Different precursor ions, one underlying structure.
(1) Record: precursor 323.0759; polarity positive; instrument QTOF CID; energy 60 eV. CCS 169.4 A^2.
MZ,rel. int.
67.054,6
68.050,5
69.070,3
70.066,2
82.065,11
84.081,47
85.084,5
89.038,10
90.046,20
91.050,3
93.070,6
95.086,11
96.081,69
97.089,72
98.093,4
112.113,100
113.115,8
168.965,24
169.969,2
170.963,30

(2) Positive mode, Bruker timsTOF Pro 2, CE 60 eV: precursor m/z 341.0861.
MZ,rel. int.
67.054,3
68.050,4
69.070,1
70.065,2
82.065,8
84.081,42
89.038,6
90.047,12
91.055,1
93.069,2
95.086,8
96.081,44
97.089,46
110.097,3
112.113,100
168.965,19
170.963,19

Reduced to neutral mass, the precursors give 340.0792 from 323.0759 as [M+H-H2O]+, 340.0788 from 341.0861 as [M+H]+.
Formula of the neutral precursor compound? C15H21BrN2O2
Major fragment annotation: from the [M+H-H2O]+ precursor, 168.965 C7H6Br+; 112.113 C7H14N+; 97.089 C6H11N+; 96.081 C6H10N+; 84.081 C5H10N+
Predicted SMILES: CC(C)(O)C1CCCN1C(=O)NCc1ccc(Br)cc1
